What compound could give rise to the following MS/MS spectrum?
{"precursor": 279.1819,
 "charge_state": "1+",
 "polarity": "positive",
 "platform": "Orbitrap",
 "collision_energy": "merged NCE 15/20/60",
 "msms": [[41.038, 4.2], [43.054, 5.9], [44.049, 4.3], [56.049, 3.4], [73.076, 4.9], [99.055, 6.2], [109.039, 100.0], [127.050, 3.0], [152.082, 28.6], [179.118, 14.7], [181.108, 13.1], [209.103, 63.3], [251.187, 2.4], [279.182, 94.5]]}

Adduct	[M+H]+
Neutral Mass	278.1743
Precursor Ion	C14H23N4O2+
Fragments	209.103 C9H13N4O2+; 181.108 C8H13N4O+; 179.118 C10H15N2O+; 152.082 C7H10N3O+; 109.039 C5H5N2O+; 99.055 C4H7N2O+; 73.076 C3H9N2+; 43.054 C3H7+
Formula	C14H22N4O2
Rdbe	6
Groups	amide; lactam; piperazine; pyrazole
Smiles	CCC(CC)n1ncc(C(=O)N2CCNC(=O)C2)c1C
